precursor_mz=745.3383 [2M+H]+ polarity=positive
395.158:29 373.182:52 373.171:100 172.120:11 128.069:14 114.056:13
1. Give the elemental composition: C18H23F3N2O3
2. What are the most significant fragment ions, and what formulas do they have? 172.120 C8H16N2O2+; 128.069 C6H10NO2+; 114.056 C5H8NO2+
3. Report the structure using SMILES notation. COCC1CN(C(=O)NC2CC2c2ccccc2C(F)(F)F)CC(C)O1
4. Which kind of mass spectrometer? Bruker timsTOF Pro 2
5. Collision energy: 40 eV
6. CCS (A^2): 253.7
